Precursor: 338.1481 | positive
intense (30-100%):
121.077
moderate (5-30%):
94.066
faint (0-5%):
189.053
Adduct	[M+H]+
Formula	C17H18F3N3O
Precursor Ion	C17H19F3N3O+
Smiles	Nc1ccnc2c1CN(Cc1ccc(OCC(F)(F)F)cc1)CC2
Instrument	Bruker timsTOF Pro 2
Collision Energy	40 eV
Ccs	182.7
